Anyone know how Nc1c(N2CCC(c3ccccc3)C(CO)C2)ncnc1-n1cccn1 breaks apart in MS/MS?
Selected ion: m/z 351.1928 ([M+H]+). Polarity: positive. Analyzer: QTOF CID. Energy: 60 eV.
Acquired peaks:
dominant (> 30 %) | 115.055 [C9H7+] 117.070 [C9H9+] 91.055 [C7H7+] 187.074 [C8H7N6+] 172.062 [C8H6N5+]
intermediate (5–30 %) | 128.062 [C10H8+] 162.078 [C7H8N5+] 145.052 [C7H5N4+] 136.062 135.067 [C6H7N4+] 119.036 [C5H3N4+] 108.056 129.069 [C10H9+] 133.051 [C6H5N4+] 160.063 [C7H6N5+] 174.078 [C8H8N5+] 147.067 [C7H7N4+] 161.069 176.093 106.040 [C5H4N3+]
Ion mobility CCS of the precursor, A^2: 183.3
